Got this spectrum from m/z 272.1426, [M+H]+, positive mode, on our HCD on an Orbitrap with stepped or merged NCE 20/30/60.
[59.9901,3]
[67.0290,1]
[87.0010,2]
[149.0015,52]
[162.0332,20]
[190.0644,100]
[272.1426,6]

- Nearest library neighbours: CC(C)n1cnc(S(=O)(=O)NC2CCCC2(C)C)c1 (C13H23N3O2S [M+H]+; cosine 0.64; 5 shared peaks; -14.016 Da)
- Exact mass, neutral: 271.1354
- Which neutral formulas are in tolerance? C12H21N3O2S (-0.5 ppm), C11H23ClFNO3 (+1.0 ppm), C10H23FNO4P (+1.7 ppm); 9 CHNOPSFCl formulas within 5 ppm
- MolecularFormula: C12H21N3O2S
- Assign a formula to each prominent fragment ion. 190.0644 C6H12N3O2S+, 162.0332 C4H8N3O2S+
- From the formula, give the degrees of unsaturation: 4
- Enter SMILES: C1CCCC1(C)N(C)S(=O)(=O)c1cncn1CC
